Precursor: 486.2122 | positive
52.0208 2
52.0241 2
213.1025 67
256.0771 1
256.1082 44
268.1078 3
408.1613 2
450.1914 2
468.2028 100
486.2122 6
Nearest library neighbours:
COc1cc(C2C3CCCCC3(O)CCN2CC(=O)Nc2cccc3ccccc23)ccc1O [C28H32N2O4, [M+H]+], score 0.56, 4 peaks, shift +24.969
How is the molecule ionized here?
[M+H-H2O]+
Which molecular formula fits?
C27H29N5O5
Assign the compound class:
Benzodiazines
NPClassifier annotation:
Alkaloids > Anthranilic acid alkaloids
Common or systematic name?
Scequinadoline I
Structure, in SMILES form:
CC(C)C1(O)NC(=O)C(CC2(O)c3ccccc3N3C(=O)C(C)(C)NC32)n2c1nc1ccccc1c2=O
Natural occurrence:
Pseudallescheria boydii
Instrument:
Orbitrap ID-X
Collision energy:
NCE 15%
